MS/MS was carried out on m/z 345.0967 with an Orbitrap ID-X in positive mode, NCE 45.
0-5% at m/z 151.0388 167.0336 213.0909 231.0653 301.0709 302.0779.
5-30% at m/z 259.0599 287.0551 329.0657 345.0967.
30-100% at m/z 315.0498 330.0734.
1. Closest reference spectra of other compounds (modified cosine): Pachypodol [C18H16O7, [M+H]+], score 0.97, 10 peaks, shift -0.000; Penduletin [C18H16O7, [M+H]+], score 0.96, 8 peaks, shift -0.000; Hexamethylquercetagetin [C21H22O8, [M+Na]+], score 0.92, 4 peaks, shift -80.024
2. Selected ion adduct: [M+H]+
3. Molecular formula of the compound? C18H16O7
4. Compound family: Flavonoids
5. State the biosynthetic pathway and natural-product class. Shikimates and Phenylpropanoids > Flavonoids > Flavonols
6. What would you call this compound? Ayanin
7. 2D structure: COc1cc(O)c2c(=O)c(OC)c(-c3ccc(OC)c(O)c3)oc2c1
